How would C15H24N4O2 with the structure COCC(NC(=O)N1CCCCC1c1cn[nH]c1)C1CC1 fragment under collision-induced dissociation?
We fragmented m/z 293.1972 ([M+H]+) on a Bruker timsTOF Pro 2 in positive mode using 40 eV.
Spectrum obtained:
DOMINANT (> 30 %): 81.0455 [C4H5N2+],84.0813 [C5H10N+],107.0609 [C6H7N2+],133.0767 [C8H9N2+],135.0922 [C8H11N2+],178.0983 [C9H12N3O+]
INTERMEDIATE (5–30 %): 80.0502 [C5H6N+],82.0657 [C5H8N+],99.0814 [C6H11O+],106.0655 [C7H8N+],108.0814 [C7H10N+],121.0767 [C7H9N2+],135.0559 [C7H7N2O+],150.1032 [C8H12N3+]
MINOR (≤ 5 %): 93.0583 [C6H7N+],161.0723 [C9H9N2O+]
CCS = 167.7
